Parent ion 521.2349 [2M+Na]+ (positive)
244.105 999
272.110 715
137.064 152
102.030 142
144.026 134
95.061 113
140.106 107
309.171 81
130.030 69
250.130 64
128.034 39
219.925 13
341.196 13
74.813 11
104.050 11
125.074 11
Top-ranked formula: C11H15N5O2
Groups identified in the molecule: alcohol, pyridine
Identify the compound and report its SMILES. C(C)OCC(O)Cn1nnnc1-c1ccccn1
Title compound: 1-ethoxy-3-[5-(pyridin-2-yl)-1H-1,2,3,4-tetrazol-1-yl]propan-2-ol
Which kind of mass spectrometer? Bruker timsTOF Pro 2
CE: 40 eV
Collision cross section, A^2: 224.5
